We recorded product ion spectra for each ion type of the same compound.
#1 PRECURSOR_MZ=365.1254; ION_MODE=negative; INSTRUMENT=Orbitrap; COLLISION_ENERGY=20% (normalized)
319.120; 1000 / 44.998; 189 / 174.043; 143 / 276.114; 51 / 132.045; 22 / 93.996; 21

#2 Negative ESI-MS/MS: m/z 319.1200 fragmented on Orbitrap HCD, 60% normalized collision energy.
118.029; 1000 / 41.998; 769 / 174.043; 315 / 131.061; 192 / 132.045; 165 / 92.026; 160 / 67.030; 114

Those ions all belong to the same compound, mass 320.1272 from 365.1254 as [M+HCOO]-; 320.1273 from 319.1200 as [M-H]-.
{"formula": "C18H16N4O2", "fragments": "from the [M-H]- precursor, 174.043 C9H6N2O2-, 131.061 C8H7N2-, 118.029 C7H4NO-, 41.998 CNO-", "smiles": "Cn1c(CNC(=O)Cc2noc3ccccc23)nc2ccccc21"}
